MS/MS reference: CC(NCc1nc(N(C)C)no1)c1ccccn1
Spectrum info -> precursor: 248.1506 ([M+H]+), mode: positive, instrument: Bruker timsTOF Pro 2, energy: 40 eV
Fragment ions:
<pre>
MZ 78.0346 INT 0.10
MZ 106.0658 INT 1.00
MZ 135.0926 INT 0.07
</pre>
CCS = 153.8
